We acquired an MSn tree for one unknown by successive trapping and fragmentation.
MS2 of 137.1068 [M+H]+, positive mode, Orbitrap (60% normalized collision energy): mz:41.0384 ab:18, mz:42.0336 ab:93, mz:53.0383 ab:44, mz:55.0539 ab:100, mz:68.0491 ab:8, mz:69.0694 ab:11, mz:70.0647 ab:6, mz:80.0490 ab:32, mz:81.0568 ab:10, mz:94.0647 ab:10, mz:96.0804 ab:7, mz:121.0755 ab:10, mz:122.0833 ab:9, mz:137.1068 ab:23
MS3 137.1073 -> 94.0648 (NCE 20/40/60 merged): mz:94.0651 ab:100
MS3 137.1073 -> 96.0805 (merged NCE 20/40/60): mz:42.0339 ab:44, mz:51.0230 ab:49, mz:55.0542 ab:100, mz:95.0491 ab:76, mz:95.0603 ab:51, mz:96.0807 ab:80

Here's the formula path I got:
C8H13N2+ -(C2H5N)-> C6H8N+
C8H13N2+ -(C2H3N)-> C6H10N+
FORMULA: C8H12N2
CLASS: Diazines / Pyrazines
SMILES: Cc1nc(C)c(C)nc1C
NAME: 2,3,5,6-Tetramethylpyrazine
REPORTED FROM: Ephedra sinica, Ligusticum striatum, among others
